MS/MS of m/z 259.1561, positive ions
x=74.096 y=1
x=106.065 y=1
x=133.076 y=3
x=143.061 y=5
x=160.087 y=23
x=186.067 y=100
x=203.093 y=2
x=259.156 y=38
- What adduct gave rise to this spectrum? [M+H]+
- Enter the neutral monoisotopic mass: 258.1481
- Formulas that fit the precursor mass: C11H19FN4O2 (-1.5 ppm), C6H20ClFN8 (+1.8 ppm), C14H18N4O (+3.0 ppm), C13H22O5 (+8.1 ppm); 10 CHNOPSFCl formulas within 10 ppm
- Write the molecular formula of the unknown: C14H18N4O
- Give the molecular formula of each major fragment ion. 186.067 C10H8N3O+, 160.087 C9H10N3+, 143.061 C9H7N2+
- Give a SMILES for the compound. CCC(C)NC(=O)Nc1cnn(-c2ccccc2)c1
- Which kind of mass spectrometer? Bruker timsTOF Pro 2
- Energy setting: 20 eV
- CCS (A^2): 168.4
